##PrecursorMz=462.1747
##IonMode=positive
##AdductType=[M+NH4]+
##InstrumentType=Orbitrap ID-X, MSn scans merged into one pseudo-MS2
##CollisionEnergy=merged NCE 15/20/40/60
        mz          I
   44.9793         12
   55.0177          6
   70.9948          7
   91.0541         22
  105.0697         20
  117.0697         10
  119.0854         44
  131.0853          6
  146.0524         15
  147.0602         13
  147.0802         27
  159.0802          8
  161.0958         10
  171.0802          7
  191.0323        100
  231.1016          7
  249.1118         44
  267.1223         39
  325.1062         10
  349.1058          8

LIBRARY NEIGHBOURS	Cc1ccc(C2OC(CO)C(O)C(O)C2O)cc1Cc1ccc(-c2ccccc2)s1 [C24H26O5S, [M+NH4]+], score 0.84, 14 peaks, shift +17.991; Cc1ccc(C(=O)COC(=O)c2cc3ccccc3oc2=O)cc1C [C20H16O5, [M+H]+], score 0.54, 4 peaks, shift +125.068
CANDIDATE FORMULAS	C24H25FO5S (+0.5 ppm), C25H26F2OS2 (+3.5 ppm), C11H21F5N6O7 (+3.8 ppm); 132 CHNOPSFCl formulas within 5 ppm
FORMULA	C24H25FO5S
FRAGMENTS	249.1118 C14H17O4+, 191.0323 C11H8FS+, 119.0854 C9H11+
CLASS	Organooxygen compounds / Carbohydrates and carbohydrate conjugates
GROUPS	alcohol, benzene ring, thiophene, aryl fluoride
SMILES	Cc1ccc(C2OC(CO)C(O)C(O)C2O)cc1Cc1ccc(-c2ccc(F)cc2)s1
NAME	Canagliflozin
